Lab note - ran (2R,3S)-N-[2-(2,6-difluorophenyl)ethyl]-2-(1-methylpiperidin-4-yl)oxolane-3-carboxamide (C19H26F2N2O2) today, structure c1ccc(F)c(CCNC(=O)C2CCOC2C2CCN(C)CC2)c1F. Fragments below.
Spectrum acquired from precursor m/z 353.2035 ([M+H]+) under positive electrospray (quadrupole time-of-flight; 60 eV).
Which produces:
75.023 | 5.0 / 79.055 | 7.3 / 81.070 | 6.2 / 91.055 | 14.0 / 94.066 | 7.8 / 96.081 | 7.8 / 101.039 | 45.0 / 108.081 | 9.3 / 109.089 | 10.3 / 110.097 | 9.8 / 121.045 | 52.6 / 141.052 | 100.0
